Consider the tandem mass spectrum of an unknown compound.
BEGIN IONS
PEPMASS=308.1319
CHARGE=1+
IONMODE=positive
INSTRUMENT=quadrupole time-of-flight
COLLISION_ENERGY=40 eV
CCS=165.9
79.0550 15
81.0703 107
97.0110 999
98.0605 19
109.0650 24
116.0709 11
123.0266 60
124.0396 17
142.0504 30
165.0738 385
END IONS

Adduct [M+H]+ -> M = 308.1319 - 1.0073 = 307.1246 Da
Accurate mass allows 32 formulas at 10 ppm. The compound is C16H21NO3S (+1.3 ppm, 7 rings plus double bonds).
Observed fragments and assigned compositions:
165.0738 C10H13S+, loss of C6H9NO3
142.0504 C6H8NO3+, loss of C10H14S
123.0266 C7H7S+, loss of C9H15NO3
97.0110 C5H5S+, loss of C11H17NO3
81.0703 C6H9+, loss of C10H13NO3S
Fragment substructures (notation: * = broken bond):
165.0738 *C1(c2cccs2)CCCCC1
142.0504 *C(=O)N1CCC(C(=O)O)C1
81.0703 *C1(*)CCCCC1
Result: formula C16H21NO3S, SMILES O=C(O)C1CCN(C(=O)C2(c3cccs3)CCCCC2)C1
